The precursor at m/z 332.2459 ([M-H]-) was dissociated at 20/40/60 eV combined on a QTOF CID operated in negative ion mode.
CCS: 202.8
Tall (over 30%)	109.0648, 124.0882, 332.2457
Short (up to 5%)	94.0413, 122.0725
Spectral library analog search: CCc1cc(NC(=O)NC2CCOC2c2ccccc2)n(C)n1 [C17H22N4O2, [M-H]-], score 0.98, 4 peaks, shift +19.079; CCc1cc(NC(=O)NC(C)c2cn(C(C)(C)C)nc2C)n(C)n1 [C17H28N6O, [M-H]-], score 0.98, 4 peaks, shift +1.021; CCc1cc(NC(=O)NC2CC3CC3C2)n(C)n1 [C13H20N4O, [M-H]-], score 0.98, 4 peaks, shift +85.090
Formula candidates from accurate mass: C18H31N5O (+0.9 ppm), C15H32FN5O2 (-2.5 ppm), C16H36N3O2P (-4.0 ppm), C17H35NO5 (+5.0 ppm); 8 CHNOPSFCl formulas within 10 ppm
Which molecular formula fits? C18H31N5O
Any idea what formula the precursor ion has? C18H30N5O-
Label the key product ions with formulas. 124.0882 C6H10N3-; 122.0725 C6H8N3-
Which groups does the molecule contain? tertiary amine, urea, piperidine, pyrazole
Compound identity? 1-[1-(cyclopentylmethyl)piperidin-4-yl]-3-(3-ethyl-1-methyl-1H-pyrazol-5-yl)urea
Tentative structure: CCc1cc(NC(=O)NC2CCN(CC3CCCC3)CC2)n(C)n1
